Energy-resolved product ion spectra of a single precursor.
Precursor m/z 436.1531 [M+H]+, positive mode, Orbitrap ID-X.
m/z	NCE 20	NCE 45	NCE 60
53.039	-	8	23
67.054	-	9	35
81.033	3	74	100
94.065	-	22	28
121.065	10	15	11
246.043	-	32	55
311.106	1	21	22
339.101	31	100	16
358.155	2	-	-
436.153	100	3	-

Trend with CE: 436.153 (C23H23ClN5O2+) dominant early, 81.033 (C5H5O+) dominant late.
Composition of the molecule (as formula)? C23H22ClN5O2. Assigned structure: O=C(NCc1ccco1)C1CCCN(c2nccn3nc(-c4ccccc4Cl)cc23)C1. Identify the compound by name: 1-[2-(2-CHLOROPHENYL)PYRAZOLO[1,5-A]PYRAZIN-4-YL]-N-[(FURAN-2-YL)METHYL]PIPERIDINE-3-CARBOXAMIDE.
